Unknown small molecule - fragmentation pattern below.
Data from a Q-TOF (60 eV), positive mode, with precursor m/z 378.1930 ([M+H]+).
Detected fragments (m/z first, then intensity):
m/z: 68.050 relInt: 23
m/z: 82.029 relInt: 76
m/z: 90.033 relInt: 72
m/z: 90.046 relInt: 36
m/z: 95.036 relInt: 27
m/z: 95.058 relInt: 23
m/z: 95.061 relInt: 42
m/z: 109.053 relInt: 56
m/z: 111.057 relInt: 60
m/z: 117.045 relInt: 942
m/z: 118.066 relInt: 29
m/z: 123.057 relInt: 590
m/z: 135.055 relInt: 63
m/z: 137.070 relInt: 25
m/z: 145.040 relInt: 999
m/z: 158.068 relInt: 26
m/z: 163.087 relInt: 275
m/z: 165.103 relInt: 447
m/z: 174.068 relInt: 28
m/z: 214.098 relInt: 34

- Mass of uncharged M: 377.1852
- Parent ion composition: C21H24N5O2+
- Which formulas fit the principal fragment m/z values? 165.103 C9H13N2O+, 163.087 C9H11N2O+, 145.040 C8H5N2O+, 123.057 C6H7N2O+, 117.045 C7H5N2+
- What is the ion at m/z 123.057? C6H7N2O+
- Loss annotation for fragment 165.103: C12H11N3O
- Molecular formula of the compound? C21H23N5O2
- Anyone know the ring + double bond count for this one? 13
- What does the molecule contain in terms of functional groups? amide, aniline nitrogen, pyridine, pyrrolidine, imidazole
- SMILES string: O=C(c1ccn2cncc2c1)N1CCC(Oc2cccnc2N2CCCC2)C1
- Name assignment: 3-[(1-{imidazo[1,5-a]pyridine-7-carbonyl}pyrrolidin-3-yl)oxy]-2-(pyrrolidin-1-yl)pyridine
